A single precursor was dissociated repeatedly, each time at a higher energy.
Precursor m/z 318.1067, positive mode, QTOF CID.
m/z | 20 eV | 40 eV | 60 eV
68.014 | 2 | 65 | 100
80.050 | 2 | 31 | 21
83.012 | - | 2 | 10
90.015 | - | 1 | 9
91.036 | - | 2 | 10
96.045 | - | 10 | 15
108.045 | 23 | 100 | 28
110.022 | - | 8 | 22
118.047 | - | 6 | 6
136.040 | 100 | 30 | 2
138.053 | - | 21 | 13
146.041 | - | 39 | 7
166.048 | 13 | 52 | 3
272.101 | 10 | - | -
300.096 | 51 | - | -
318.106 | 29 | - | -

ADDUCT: [M+H]+
FORMULA: C13H14F3N3O3
SMILES: O=C(NC1CCN(CC(F)(F)F)C1=O)c1conc1C1CC1
